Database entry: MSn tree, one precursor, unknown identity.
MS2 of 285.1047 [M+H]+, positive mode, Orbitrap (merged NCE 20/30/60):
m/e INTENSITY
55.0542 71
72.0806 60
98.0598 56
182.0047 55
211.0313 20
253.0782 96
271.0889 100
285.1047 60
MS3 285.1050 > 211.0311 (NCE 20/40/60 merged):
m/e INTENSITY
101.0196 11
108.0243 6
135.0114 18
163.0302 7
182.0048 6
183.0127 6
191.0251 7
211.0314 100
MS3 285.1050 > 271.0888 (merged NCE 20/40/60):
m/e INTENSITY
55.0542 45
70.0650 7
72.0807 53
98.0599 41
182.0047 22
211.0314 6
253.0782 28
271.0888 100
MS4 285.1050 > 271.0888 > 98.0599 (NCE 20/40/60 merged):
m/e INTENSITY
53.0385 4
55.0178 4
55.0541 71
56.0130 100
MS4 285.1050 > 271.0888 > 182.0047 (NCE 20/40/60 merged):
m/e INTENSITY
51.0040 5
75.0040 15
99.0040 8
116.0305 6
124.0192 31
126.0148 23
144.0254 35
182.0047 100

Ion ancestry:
C13H15F2N2O3+ -(C4H10O)-> C9H5F2N2O2+
C13H15F2N2O3+ -(CH2)-> C12H13F2N2O3+ -(C7H5F2NO2)-> C5H8NO+
C13H15F2N2O3+ -(CH2)-> C12H13F2N2O3+ -(C4H11NO)-> C8H2F2NO2+
Elemental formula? C13H14F2N2O3
Assigned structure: O=C(Nc1ccc(F)c(C(=O)OC)c1F)N1CCCC1
